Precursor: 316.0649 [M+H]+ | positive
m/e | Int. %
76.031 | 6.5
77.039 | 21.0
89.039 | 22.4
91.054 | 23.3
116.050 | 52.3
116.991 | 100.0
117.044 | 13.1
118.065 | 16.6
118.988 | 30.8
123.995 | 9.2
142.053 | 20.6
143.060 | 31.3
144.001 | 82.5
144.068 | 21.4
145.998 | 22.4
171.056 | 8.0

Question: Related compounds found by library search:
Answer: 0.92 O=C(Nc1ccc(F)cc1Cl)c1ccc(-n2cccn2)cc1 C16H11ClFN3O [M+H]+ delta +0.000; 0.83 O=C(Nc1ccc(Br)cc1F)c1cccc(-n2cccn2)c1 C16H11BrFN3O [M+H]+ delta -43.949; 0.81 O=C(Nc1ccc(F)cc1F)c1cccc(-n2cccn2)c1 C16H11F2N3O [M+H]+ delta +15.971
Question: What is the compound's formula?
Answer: C16H11ClFN3O
Question: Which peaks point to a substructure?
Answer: 77.039 = phenyl
Question: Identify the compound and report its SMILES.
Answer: O=C(Nc1ccc(Cl)cc1F)c1ccc(-n2cccn2)cc1
Question: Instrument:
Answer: Bruker timsTOF Pro 2
Question: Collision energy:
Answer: 60 eV
Question: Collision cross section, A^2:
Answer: 180.5
